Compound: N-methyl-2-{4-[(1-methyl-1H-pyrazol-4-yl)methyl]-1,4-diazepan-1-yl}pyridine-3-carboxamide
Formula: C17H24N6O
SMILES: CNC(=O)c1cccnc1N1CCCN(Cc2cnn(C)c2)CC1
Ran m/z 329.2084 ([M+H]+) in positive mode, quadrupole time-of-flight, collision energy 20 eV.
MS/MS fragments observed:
tall (30-100%): 95.061 [C5H7N2+], 329.209 [C17H25N6O+]
medium (5-30%): 202.098 [C11H12N3O+], 233.140 [C12H17N4O+]
short (0-5%): 176.083 [C9H10N3O+], 178.098 [C9H12N3O+], 204.114 [C11H14N3O+]
